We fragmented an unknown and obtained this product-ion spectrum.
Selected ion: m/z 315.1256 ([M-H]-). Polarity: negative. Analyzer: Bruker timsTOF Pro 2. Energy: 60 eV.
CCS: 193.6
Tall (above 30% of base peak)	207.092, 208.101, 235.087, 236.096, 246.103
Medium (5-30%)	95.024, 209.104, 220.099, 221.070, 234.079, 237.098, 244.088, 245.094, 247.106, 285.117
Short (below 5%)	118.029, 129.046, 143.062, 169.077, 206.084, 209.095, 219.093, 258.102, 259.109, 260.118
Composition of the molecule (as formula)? C19H16N4O. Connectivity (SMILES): Cc1ccc(C)c2[nH]c(-c3ccc(Oc4cnccn4)cc3)nc12. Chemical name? 4,7-dimethyl-2-[4-(pyrazin-2-yloxy)phenyl]-1H-1,3-benzodiazole.
